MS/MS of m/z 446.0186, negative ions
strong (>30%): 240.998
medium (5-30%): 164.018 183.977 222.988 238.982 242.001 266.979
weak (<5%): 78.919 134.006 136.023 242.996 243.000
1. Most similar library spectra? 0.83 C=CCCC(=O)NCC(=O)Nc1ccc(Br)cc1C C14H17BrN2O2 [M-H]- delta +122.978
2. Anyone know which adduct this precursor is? [M-H]-
3. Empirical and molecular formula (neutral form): C19H18BrN3O3S
4. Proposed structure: Cc1cc(Br)ccc1NC(=O)CNC(=O)CN1C(=O)CSc2ccccc21
5. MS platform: Bruker timsTOF Pro 2
6. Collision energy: 40 eV
7. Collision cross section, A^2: 193.9
